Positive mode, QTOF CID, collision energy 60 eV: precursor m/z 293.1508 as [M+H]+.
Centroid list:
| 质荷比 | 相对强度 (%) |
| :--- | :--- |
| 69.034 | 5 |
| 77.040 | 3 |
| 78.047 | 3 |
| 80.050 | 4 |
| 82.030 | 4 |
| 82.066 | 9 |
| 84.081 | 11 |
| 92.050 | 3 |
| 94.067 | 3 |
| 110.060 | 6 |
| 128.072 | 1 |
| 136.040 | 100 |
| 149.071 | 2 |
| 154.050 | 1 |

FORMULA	C15H20N2O4
SMILES	CCOC(=O)C1CCN(C(=O)c2cc(C3CC3)on2)CC1
